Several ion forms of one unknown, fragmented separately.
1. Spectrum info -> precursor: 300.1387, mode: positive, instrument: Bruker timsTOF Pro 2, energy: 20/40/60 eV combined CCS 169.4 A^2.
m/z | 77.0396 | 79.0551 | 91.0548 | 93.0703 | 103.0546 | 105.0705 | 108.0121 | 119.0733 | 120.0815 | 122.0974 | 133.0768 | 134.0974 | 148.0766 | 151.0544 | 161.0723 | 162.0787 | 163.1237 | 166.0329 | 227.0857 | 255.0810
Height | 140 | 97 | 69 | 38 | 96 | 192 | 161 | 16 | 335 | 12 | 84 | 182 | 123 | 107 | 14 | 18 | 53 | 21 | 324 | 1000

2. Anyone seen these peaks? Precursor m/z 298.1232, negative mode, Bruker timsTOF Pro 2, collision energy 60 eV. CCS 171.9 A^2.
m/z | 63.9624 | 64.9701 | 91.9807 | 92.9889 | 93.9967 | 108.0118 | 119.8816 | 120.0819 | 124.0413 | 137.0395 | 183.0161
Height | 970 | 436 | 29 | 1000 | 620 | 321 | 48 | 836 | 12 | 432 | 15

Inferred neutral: 299.1314 from 300.1387 as [M+H]+, 299.1305 from 298.1232 as [M-H]-
Formula	C13H21N3O3S
Fragments	from the [M+H]+ precursor, 255.0810 C11H15N2O3S+; 227.0857 C10H15N2O2S+; 134.0974 C9H12N+; 120.0815 C8H10N+; 105.0705 C8H9+
Smiles	CCc1cccc(NC(=O)CN(C)S(=O)(=O)N(C)C)c1
